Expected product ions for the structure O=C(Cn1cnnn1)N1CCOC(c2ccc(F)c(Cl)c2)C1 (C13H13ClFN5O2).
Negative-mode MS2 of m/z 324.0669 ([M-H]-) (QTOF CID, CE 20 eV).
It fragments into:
mz,intensity,formula
72.0098,30,
83.0367,4,C2H3N4-
127.0272,3,
128.9922,18,C6H3ClF-
159.0026,40,C7H5ClFO-
171.0018,100,C8H5ClFO-
214.0429,8,
214.0467,4,
Ion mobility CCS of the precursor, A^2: 175.5
